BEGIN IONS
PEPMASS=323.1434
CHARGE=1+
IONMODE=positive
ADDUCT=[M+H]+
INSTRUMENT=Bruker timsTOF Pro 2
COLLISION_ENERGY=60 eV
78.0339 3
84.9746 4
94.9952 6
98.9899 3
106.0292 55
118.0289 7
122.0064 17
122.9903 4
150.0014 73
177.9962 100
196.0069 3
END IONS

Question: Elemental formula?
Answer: C16H22N2O3S
Question: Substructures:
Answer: amide; furan; thiazole
Question: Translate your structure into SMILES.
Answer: N(CCC(OCC)C(C)C)C(=O)c1csc(-c2ccoc2)n1
